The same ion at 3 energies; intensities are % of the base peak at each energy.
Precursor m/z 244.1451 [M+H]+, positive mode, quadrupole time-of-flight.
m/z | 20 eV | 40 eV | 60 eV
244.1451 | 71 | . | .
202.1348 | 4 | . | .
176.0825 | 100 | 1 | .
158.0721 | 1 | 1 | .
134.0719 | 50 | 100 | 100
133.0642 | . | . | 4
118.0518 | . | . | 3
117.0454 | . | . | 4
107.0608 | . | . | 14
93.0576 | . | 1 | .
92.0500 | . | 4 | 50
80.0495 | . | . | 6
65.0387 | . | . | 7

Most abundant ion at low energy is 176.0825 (C9H10N3O+); at high energy it is 134.0719 (C7H8N3+).
fragments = 176.0825 C9H10N3O+; 134.0719 C7H8N3+
formula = C14H17N3O
smiles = CC(=O)Nc1nc2ccccc2n1C1CCCC1
